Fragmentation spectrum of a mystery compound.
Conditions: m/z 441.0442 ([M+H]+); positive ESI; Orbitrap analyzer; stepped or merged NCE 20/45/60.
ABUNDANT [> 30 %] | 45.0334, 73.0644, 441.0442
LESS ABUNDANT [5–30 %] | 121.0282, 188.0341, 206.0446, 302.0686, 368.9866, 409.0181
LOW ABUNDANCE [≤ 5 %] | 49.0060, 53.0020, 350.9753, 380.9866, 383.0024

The [M+H]+ assignment implies a neutral mass of 441.0442 - 1.0073 = 440.0369 Da.
Allowing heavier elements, C21H17BrN2O4 fits at -0.6 ppm (RDBE 14).
Product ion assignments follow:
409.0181 C20H14BrN2O3+, loss of methanol (CH4O)
383.0024 C18H12BrN2O3+, loss of C3H6O
368.9866 C17H10BrN2O3+, loss of C4H8O
302.0686 C18H10N2O3+, loss of C3H8BrO
73.0644 C4H9O+, loss of C17H9BrN2O3
45.0334 C2H5O+, loss of C19H13BrN2O3
These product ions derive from COCCCn1c(-c2ccc(Br)cc2)nc2oc3ccccc3c(=O)c2c1=O, molecular formula C21H17BrN2O4.
